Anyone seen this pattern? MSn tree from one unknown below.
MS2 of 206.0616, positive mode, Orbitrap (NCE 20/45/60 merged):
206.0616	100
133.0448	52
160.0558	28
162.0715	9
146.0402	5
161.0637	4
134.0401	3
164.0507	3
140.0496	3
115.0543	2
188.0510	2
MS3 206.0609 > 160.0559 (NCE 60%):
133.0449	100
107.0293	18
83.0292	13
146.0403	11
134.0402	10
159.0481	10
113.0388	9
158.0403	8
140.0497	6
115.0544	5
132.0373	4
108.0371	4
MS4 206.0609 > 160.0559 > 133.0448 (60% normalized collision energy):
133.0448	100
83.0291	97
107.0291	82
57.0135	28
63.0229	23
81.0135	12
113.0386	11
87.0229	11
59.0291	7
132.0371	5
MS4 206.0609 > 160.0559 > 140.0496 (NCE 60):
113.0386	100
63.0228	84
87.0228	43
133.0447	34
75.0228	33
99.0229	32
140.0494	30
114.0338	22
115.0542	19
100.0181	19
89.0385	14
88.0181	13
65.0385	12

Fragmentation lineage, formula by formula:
C11H9FNO2+ -(CH2O2)-> C10H7FN+ -(CHN)-> C9H6F+
C11H9FNO2+ -(CH2O2)-> C10H7FN+ -(FH)-> C10H6N+
What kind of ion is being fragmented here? [M+H]+
Give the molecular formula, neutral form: C11H8FNO2
Output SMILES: Cc1nc2cc(F)ccc2cc1C(=O)O
